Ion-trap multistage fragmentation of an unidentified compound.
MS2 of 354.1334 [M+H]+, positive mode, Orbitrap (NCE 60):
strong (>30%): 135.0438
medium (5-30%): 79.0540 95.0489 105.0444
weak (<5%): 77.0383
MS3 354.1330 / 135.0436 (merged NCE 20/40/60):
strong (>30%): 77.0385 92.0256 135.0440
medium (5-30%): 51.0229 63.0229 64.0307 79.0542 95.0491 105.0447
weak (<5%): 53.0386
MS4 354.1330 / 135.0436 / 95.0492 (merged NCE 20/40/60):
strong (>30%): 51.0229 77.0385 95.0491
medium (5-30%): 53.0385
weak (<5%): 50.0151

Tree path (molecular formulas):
C20H20NO5+, minus C12H13NO3 gives C8H7O2+, minus C2O gives C6H7O+
{"formula": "C20H19NO5", "smiles": "c1cc2c(C)c(C(=O)OCC)oc2cc1NC(=O)c1ccccc1OC"}
